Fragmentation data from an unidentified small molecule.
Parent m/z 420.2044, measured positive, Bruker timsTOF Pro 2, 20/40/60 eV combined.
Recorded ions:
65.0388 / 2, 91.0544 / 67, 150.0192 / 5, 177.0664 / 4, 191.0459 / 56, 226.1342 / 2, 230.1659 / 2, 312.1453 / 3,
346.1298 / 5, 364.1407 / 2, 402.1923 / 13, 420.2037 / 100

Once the [M+H]+ adduct is accounted for, M = 420.2044 - 1.0073 = 419.1971 Da.
Mass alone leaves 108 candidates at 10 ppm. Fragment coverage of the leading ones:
C21H30N3O4P -0.6 ppm, 100%
C22H30ClN3O3 -1.1 ppm, 100%
C15H27ClFN9O2 +2.6 ppm, 99%
C14H27FN9O3P +3.0 ppm, 100%
C23H25N5O3 +3.3 ppm, 100%
Parsimony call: C23H25N5O3 (+3.3 ppm, RDBE 14) beats C21H30N3O4P, which covers the fragments equally but needs more heteroatom kinds.
Peak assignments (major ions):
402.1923 C23H24N5O2+, loss of water (H2O)
346.1298 C19H16N5O2+, loss of C4H10O
191.0459 C9H7N2O3+, loss of C14H19N3
91.0544 C7H7+, loss of C16H19N5O3; benzyl/tropylium
Pieces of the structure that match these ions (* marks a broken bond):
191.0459 *C(=O)c1c(C)oc2ncn(C)c(=O)c12
91.0544 *Cc1ccccc1
The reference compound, Cc1oc2ncn(C)c(=O)c2c1C(=O)Nc1cc(C(C)(C)C)nn1Cc1ccccc1, has the formula C23H25N5O3.
